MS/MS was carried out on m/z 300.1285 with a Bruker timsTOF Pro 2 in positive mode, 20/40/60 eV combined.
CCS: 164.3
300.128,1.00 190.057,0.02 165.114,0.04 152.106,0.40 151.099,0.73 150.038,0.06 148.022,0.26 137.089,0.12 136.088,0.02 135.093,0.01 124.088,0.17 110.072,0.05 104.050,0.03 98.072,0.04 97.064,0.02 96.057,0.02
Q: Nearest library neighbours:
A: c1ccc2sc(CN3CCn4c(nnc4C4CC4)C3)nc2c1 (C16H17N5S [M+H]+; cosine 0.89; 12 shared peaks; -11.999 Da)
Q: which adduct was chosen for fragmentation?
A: [M+H]+
Q: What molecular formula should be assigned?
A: C15H17N5S
Q: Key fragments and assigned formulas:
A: 165.114 C8H13N4+, 152.106 C7H12N4+, 151.099 C7H11N4+, 150.038 C8H8NS+, 148.022 C8H6NS+, 124.088 C6H10N3+, 110.072 C5H8N3+, 98.072 C4H8N3+
Q: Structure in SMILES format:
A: CCc1nnc2n1CCN(Cc1nc3ccccc3s1)C2
